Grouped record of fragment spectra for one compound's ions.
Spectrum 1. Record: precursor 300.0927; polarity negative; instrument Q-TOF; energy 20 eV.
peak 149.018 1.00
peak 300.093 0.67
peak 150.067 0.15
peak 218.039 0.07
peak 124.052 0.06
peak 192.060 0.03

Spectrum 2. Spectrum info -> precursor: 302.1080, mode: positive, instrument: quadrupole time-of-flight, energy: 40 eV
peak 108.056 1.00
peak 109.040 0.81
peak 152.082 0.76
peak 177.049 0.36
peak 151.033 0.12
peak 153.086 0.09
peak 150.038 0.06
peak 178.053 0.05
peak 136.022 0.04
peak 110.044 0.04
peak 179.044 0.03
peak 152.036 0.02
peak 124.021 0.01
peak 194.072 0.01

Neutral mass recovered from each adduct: 301.1000 from 300.0927 as [M-H]-; 301.1007 from 302.1080 as [M+H]+.
- Which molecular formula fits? C14H15N5OS
- Formula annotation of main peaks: from the [M-H]- precursor, 218.039 C10H8N3OS-, 150.067 C7H8N3O-, 149.018 C7H5N2S-, 124.052 C5H6N3O-
- Assigned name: N-{2-[(1,3-benzothiazol-2-yl)amino]ethyl}-3-methyl-1H-pyrazole-5-carboxamide
- Predicted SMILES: Cc1cc(C(=O)NCCNc2nc3ccccc3s2)[nH]n1
